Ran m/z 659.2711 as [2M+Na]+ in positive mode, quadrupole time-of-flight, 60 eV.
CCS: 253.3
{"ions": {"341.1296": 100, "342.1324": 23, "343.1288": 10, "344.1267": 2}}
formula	C17H22N2O2S
